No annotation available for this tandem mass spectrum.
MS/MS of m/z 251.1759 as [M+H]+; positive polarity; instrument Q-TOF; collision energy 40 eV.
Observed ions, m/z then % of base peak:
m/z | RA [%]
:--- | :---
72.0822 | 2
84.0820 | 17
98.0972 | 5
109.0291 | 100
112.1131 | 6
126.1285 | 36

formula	C14H22N2O2
groups	amide; tertiary amine; pyrrolidine; furan
smiles	CCCN1CCCC1CNC(=O)c1ccoc1C
